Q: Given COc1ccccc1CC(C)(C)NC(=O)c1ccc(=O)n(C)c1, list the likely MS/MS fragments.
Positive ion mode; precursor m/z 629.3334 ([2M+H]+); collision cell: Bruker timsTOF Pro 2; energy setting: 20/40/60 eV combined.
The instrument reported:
121.066 2 C8H9O+
136.041 3
153.068 18 C7H9N2O2+
163.113 10 C11H15O+
163.121 2 C10H15N2+
315.170 100 C18H23N2O3+
CCS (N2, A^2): 273.4
